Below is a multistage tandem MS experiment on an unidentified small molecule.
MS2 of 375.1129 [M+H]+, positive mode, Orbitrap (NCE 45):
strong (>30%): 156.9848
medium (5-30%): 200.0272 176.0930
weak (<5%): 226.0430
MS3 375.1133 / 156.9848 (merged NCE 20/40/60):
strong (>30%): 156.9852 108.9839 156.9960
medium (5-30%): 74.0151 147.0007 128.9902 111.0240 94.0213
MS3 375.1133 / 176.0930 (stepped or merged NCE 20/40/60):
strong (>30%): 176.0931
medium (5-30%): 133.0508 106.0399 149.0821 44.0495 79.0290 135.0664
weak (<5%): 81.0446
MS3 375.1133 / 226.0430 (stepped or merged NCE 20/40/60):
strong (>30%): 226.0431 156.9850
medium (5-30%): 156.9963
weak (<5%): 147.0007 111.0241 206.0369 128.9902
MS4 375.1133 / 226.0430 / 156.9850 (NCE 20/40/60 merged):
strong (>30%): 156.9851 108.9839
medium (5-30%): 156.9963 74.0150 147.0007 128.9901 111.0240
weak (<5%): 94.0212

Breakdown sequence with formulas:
C17H17ClFN6O+, minus C10H14N6 gives C7H3ClFO+
C17H17ClFN6O+, minus C9H7ClFNO gives C8H10N5+
C17H17ClFN6O+, minus C6H7N5 gives C11H10ClFNO+, minus C4H7N gives C7H3ClFO+
Question: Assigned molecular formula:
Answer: C17H16ClFN6O
Question: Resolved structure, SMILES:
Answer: Cn1cnc2c(N3CCN(C(=O)c4ccc(Cl)cc4F)CC3)ncnc21
